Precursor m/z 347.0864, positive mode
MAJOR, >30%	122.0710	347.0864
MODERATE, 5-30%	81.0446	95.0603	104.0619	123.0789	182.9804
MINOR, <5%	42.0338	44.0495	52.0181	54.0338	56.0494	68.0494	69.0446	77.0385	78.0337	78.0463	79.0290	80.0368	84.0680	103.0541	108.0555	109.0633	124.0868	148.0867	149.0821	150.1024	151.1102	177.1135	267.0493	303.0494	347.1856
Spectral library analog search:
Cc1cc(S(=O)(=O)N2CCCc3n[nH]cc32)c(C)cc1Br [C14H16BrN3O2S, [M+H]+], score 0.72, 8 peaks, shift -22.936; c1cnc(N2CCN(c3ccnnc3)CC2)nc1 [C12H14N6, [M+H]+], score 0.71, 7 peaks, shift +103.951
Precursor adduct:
[M+H]+
Molecular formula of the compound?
C16H19BrN4
Identify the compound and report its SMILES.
Brc1ccc(CCN2CCN(c3ccncn3)CC2)cc1
Which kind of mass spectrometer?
Orbitrap ID-X, MSn scans merged into one pseudo-MS2
Collision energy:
NCE 15/20/40/60 merged
